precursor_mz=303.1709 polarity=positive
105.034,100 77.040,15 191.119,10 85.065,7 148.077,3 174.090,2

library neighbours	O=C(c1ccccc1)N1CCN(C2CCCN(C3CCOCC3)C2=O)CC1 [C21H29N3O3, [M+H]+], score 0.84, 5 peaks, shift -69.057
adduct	[M+H]+
candidate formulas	C10H22N8OS (-0.3 ppm), C17H22N2O3 (+1.9 ppm), C17H25ClF2 (+7.7 ppm); 20 CHNOPSFCl formulas within 10 ppm
formula	C17H22N2O3
fragments	191.119 C11H15N2O+; 105.034 C7H5O+; 77.040 C6H5+
groups	amide, benzene ring, piperazine
smiles	N1(C(=O)c2ccccc2)CCN(C(=O)C2CCOCC2)CC1
instrument	Bruker timsTOF Pro 2
collision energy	40 eV
ccs	172.8
